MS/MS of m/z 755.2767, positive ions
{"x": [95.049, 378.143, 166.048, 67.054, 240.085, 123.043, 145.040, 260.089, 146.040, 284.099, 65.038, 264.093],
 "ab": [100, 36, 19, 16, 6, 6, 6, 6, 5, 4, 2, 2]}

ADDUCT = [2M+H]+
FORMULA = C19H18F3N3O2
PRECURSOR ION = C38H37F6N6O4+
FRAGMENTS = 378.143 C19H19F3N3O2+; 166.048 C6H7F3NO+; 145.040 C8H5N2O+; 95.049 C6H7O+; 67.054 C5H7+
GROUPS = amide, benzene ring, pyrrolidine, trifluoromethyl, alkyne
SMILES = CC(C)C#CC(=O)N1CCC(c2nc(-c3ccccc3)no2)(C(F)(F)F)C1
INSTRUMENT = Bruker timsTOF Pro 2
COLLISION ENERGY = 60 eV
CCS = 265.9
